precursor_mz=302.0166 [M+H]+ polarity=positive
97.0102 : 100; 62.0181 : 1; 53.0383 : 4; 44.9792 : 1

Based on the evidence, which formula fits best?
C13H13Cl2NOS
Structure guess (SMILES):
COc1c(Cl)cc(Cl)cc1CNCc1cccs1
Instrument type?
Orbitrap ID-X
Collision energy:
60% (normalized)
